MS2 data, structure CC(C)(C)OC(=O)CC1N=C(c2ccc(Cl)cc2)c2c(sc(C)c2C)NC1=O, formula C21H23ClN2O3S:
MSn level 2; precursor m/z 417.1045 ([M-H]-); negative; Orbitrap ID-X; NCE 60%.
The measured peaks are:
68.0136 100 [C3H2NO-]; 242.0370 19; 275.0165 17;
241.0287 13; 142.0865 11; 41.9980 11 [CNO-];
205.0430 9; 274.0094 9 [C14H9ClNOS-]; 125.0297 8;
70.0292 7 [C3H4NO-]; 65.9978 6; 283.0641 6
